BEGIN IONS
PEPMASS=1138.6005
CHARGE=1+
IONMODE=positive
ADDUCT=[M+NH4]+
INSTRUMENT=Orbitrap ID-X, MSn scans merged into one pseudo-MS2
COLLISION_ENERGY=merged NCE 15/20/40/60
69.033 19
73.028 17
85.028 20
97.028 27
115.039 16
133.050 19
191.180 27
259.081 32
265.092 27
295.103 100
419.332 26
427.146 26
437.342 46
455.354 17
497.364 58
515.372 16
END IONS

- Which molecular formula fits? C54H88O24
- What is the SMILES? CC(=O)OC1CC(C)(C)CC2C13C(O)CC1(C)C4(C)CCC5C(C)(C)C(OC6OCC(OC7OC(CO)C(O)C(O)C7OC7OCC(O)C(O)C7O)C(O)C6OC6OC(CO)C(O)C(O)C6O)CCC5(C)C4CCC21OC3O
- Which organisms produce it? Anagallis arvensis
